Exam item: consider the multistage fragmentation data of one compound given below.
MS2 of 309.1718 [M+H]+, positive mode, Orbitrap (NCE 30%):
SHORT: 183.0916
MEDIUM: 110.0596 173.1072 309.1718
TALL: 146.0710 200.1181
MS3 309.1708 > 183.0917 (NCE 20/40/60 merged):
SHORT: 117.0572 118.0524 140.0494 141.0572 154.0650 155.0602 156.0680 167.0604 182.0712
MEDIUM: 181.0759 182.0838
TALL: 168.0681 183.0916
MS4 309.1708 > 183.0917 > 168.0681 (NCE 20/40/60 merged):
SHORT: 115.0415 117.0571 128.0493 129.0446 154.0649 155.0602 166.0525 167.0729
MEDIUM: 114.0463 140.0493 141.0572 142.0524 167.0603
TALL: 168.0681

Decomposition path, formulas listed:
C18H21N4O+ -(C6H10N2O)-> C12H11N2+ -(CH3)-> C11H8N2+
1. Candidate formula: C18H20N4O
2. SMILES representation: Cc1cc(OCC2CCCN(c3cccnc3C#N)C2)ccn1
